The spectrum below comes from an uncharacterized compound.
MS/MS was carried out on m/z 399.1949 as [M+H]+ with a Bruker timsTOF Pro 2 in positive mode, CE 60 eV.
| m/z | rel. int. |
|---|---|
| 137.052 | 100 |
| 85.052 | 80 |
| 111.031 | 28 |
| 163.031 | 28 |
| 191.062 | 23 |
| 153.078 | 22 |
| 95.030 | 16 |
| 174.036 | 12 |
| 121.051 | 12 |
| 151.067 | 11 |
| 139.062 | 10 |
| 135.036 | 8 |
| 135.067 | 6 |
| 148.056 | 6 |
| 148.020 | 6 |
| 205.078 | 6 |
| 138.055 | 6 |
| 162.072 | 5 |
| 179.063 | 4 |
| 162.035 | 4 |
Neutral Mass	398.1867
Precursor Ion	C20H24FN6O2+
Fragments	191.062 C10H8FN2O+; 174.036 C10H5FNO+; 163.031 C8H4FN2O+; 153.078 C6H9N4O+; 137.052 C7H6FN2+; 111.031 C3H3N4O+; 95.030 C6H4F+; 85.052 C2H5N4+
Formula	C20H23FN6O2
Rdbe	12
Groups	amide, benzene ring, aryl fluoride
Smiles	O=C(CCCc1nc(-c2ccc(F)cc2)no1)Nc1ncn(C2CCCCC2)n1
